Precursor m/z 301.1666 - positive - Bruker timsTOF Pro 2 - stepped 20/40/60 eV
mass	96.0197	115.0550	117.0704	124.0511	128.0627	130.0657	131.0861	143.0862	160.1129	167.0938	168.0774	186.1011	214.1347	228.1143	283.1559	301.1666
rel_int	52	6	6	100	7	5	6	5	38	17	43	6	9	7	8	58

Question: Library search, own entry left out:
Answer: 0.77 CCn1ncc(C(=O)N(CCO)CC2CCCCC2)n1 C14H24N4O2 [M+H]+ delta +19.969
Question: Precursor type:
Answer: [M+H]+
Question: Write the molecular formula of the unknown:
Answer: C16H20N4O2
Question: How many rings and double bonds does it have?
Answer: 9
Question: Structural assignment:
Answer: CCn1ncc(C(=O)N2CCOC(c3ccccc3C)C2)n1
